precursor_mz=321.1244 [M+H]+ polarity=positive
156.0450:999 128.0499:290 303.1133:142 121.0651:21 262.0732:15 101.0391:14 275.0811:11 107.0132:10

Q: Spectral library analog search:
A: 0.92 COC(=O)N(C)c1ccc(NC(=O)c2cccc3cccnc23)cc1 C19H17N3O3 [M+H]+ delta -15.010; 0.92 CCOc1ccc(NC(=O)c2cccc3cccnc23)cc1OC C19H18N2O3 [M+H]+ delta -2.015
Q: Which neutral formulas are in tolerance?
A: C17H21O4P (-1.9 ppm), C12H21F4O3P (+2.1 ppm), C19H16N2O3 (+3.2 ppm), C9H22FN2O7P (+7.1 ppm); 58 CHNOPSFCl formulas within 10 ppm
Q: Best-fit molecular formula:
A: C19H16N2O3
Q: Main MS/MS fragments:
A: 303.1133 C19H15N2O2+, 156.0450 C10H6NO+, 128.0499 C9H6N+
Q: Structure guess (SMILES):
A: O=C(Nc1ccc2c(c1)OCCCO2)c1cccc2cccnc12
Q: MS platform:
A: Bruker timsTOF Pro 2
Q: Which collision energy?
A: 40 eV
Q: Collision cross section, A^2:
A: 178.9
